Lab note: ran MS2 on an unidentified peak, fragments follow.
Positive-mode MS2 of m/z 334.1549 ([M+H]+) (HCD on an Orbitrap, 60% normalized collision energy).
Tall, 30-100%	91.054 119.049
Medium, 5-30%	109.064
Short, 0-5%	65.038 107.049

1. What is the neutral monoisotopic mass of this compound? 333.1477
2. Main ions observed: 119.049 C8H7O+, 91.054 C7H7+
3. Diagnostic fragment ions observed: 91.054 = benzyl/tropylium
4. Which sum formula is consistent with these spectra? C20H19N3O2
5. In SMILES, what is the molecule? Cc1ccccc1C(=O)Nc1ccccc1Cc1nc(C2CC2)no1
